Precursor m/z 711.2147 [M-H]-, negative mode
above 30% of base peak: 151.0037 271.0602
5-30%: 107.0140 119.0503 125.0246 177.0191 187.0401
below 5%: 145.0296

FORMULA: C32H40O18
FRAGMENTS: 271.0602 C15H11O5-; 177.0191 C9H5O4-; 151.0037 C7H3O4-; 125.0246 C6H5O3-; 119.0503 C8H7O-
CLASS: Phenylpropanoids and polyketides > Flavonoids > Flavonoid glycosides
NP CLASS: Shikimates and Phenylpropanoids / Flavonoids
SMILES: c1c(OC2OC(COC3OCC(O)C(O)C3O)C(O)C(O)C2OC2OC(C)C(O)C(O)C2O)cc(O)c2c1OC(c1ccc(O)cc1)CC2=O
NAME: Theaflavanoside II
REPORTED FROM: Camellia sinensis
INSTRUMENT: Orbitrap ID-X
COLLISION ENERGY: NCE 45
